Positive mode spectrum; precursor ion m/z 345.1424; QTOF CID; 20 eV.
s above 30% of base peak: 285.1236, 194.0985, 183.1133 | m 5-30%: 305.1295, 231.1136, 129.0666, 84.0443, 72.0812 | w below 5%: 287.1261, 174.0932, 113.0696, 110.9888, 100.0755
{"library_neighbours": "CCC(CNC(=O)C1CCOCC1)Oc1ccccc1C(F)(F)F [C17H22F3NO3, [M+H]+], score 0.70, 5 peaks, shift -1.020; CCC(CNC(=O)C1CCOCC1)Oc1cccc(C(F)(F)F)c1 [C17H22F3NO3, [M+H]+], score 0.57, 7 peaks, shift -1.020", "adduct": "[M+H]+", "formula": "C16H19F3N2O3", "smiles": "CCC(CNC(=O)C1CCC(=O)N1)Oc1ccccc1C(F)(F)F"}
